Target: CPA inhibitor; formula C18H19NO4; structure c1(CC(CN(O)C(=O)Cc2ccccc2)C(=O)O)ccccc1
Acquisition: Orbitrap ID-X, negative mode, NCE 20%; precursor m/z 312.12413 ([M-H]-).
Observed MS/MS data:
pk 312.12326 0.06 (C18H18NO4-)
pk 194.08166 1.00 (C10H12NO3-)
pk 161.06049 0.19 (C10H9O2-)
pk 150.05574 0.11 (C8H8NO2-)
pk 135.04483 0.41 (C8H7O2-)
pk 91.05492 0.60 (C7H7-)
